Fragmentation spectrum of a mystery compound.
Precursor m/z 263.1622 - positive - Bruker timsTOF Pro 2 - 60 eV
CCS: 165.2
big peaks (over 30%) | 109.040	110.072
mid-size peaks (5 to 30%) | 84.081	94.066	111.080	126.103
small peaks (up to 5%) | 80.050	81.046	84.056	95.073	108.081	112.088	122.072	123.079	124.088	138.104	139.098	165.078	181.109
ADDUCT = [M+H]+
NEUTRAL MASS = 262.1542
PRECURSOR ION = C12H19N6O+
FRAGMENTS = 139.098 C6H11N4+, 138.104 C7H12N3+, 126.103 C6H12N3+, 110.072 C5H8N3+, 109.040 C5H5N2O+
FORMULA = C12H18N6O
RDBE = 7
GROUPS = amide, pyrazole
NAME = 1-methyl-N-{[4-methyl-5-(propan-2-yl)-4H-1,2,4-triazol-3-yl]methyl}-1H-pyrazole-5-carboxamide
SMILES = CC(C)c1nnc(CNC(=O)c2ccnn2C)n1C
